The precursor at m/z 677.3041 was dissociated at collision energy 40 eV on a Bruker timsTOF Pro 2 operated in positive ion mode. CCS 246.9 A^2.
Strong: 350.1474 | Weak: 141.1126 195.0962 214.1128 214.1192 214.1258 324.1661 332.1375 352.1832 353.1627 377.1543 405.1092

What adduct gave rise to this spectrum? [2M+Na]+. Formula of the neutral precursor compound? C18H21N3O3. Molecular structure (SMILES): NC(=O)c1c[nH]c(C(=O)N2CCCC2(CO)Cc2ccccc2)c1.
